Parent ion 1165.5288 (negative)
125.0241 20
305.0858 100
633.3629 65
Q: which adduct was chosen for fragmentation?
[M+HCOO]-
Computed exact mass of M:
1120.5302
Formula:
C53H84O25
Compound:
Saponarioside G
Canonical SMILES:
CC1(C)CCC2(C(=O)OC3OC(COC4OC(CO)C(O)C(O)C4O)C(O)C(OC4OC(CO)C(O)C(O)C4O)C3O)C(O)CC3(C)C(=CCC4C5(C)CCC(OC6OCC(O)C(O)C6O)C(C)(C(=O)O)C5CCC43C)C2C1
Which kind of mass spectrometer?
Orbitrap ID-X
Energy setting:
NCE 20%
